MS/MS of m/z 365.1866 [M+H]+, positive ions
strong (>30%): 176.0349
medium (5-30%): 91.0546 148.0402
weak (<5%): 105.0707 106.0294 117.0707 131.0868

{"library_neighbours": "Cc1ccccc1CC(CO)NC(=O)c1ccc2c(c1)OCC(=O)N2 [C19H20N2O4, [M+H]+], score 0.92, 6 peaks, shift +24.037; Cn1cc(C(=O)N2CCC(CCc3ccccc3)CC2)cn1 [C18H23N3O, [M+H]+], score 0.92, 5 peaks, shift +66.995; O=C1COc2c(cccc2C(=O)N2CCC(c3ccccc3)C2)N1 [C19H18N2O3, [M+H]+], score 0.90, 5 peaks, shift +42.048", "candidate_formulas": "C14H26ClFN6O2 (+0.9 ppm), C22H24N2O3 (+1.7 ppm), C16H25N6O2P (+4.6 ppm), C22H24F4 (-5.7 ppm), C14H25FN4O6 (+9.6 ppm); 60 CHNOPSFCl formulas within 10 ppm", "formula": "C22H24N2O3", "fragments": "176.0349 C9H6NO3+, 148.0402 C8H6NO2+, 91.0546 C7H7+", "smiles": "CCC(c1ccccc1)C1CCCN1C(=O)c1ccc2c(c1)NC(=O)CO2", "instrument": "Bruker timsTOF Pro 2", "collision_energy": "40 eV", "ccs": "188.8"}
